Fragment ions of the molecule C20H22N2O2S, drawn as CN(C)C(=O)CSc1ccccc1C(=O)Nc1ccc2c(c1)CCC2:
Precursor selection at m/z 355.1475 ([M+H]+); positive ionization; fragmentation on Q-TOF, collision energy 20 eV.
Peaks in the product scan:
m/z	INTENSITY
180.048	21
194.064	19
222.059	100
224.056	6
268.079	6
310.090	4
337.137	8
355.148	16
CCS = 189.5
